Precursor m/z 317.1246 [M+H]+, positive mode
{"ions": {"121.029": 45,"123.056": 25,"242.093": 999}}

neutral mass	316.1172
candidate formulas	C15H16N4O4 (+0.5 ppm), C13H18F2N4OS (+1.2 ppm), C15H24O3S2 (+2.0 ppm), C11H12N10O2 (+9.0 ppm); 50 CHNOPSFCl formulas within 10 ppm
formula	C15H16N4O4
neutral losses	C2H5NO2 (glycine) to 242.093
rdbe	10
name	2-{[4-(1,3-dimethyl-1H-pyrazole-5-amido)phenyl]formamido}acetic acid
smiles	c1(C(=O)Nc2ccc(C(=O)NCC(=O)O)cc2)cc(C)nn1C
instrument	Bruker timsTOF Pro 2
collision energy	20 eV
ccs	187.2
